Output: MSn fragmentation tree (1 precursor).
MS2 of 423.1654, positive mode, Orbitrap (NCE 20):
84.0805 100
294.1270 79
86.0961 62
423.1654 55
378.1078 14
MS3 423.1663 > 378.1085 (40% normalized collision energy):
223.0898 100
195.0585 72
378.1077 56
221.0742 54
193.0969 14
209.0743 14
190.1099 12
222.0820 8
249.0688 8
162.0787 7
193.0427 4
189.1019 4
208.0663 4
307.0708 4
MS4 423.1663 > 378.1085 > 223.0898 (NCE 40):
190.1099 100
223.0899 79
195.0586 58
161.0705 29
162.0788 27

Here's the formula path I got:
C20H25F2N4O2S+ -(C2H7N)-> C18H18F2N3O2S+ -(C7H3F2NO)-> C11H15N2OS+
Question: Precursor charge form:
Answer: [M+H]+
Question: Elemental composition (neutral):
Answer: C20H24F2N4O2S
Question: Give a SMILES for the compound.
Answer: CN(C)CCCn1c2c(c(SCC(=O)Nc3ccc(F)cc3F)nc1=O)CCC2
